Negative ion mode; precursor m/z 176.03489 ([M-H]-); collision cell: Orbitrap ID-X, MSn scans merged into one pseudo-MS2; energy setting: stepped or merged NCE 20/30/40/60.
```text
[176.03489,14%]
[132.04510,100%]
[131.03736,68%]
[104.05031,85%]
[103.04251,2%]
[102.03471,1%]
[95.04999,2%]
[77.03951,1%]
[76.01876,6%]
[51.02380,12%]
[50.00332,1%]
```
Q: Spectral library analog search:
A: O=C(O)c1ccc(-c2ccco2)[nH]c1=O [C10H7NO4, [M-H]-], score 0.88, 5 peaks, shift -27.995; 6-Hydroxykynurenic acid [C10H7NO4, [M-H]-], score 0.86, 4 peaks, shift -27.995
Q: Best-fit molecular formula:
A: C9H7NO3
Q: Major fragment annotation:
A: 132.04510 C8H6NO-, 131.03736 C8H5NO-, 104.05031 C7H6N-, 76.01876 C5H2N-, 51.02380 C4H3-
Q: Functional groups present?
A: carboxylic acid; furan
Q: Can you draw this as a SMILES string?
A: O=C(O)c1ccc(-c2ccco2)[nH]1
